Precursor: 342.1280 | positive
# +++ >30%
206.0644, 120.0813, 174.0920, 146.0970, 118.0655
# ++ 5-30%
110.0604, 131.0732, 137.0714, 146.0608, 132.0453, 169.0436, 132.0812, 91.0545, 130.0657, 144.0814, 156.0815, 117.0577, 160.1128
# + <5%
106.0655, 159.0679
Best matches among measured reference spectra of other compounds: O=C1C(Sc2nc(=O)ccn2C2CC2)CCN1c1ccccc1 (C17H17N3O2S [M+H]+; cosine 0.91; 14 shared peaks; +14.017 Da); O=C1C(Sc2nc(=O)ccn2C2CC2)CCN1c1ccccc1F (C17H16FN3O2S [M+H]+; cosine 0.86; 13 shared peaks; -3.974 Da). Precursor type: [M+H]+. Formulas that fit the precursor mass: C18H19N3O2S (+2.7 ppm), C15H23ClF3NS (+4.5 ppm), C20H17F2NO2 (-5.9 ppm); 67 CHNOPSFCl formulas within 10 ppm. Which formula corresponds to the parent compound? C18H19N3O2S. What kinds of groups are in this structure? lactam; thioether; benzene ring; pyrimidine. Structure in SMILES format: Cc1ccc(N2CCC(Sc3nc(=O)ccn3C3CC3)C2=O)cc1. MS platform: Bruker timsTOF Pro 2. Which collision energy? 40 eV. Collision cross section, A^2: 183.9.
